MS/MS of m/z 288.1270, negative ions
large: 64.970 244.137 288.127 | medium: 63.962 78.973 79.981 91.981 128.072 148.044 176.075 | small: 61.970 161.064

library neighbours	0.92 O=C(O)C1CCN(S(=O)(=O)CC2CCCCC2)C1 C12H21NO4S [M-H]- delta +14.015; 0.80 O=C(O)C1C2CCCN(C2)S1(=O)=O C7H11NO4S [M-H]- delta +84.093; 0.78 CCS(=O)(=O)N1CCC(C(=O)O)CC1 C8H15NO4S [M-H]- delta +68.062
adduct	[M-H]-
formula	C13H23NO4S
precursor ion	C13H22NO4S-
fragments	244.137 C12H22NO2S-, 176.075 C7H14NO2S-, 148.044 C5H10NO2S-, 128.072 C6H10NO2-, 91.981 CH2NO2S-, 78.973 HNO2S-, 64.970 HO2S-, 63.962 O2S-
smiles	CC1CN(S(=O)(=O)CC2CCCCC2)CC1C(=O)O
instrument	Orbitrap ID-X, MSn scans merged into one pseudo-MS2
collision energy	stepped or merged NCE 20/30/40/60
